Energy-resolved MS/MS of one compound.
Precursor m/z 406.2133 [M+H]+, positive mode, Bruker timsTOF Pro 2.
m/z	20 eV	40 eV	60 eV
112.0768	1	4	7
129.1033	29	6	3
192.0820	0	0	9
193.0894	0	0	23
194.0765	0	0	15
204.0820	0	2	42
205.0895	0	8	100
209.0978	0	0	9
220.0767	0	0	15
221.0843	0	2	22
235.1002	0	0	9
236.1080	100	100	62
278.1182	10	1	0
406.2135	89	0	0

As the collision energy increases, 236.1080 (C16H14NO+) gives way to 205.0895 (C15H11N+) as the dominant ion.
1. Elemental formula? C24H27N3O3
2. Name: 1-{3-[2-(4-methoxyphenyl)-1H-indol-3-yl]propanoyl}piperidine-3-carboxamide
3. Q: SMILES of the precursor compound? COc1ccc(-c2[nH]c3ccccc3c2CCC(=O)N2CCCC(C(N)=O)C2)cc1
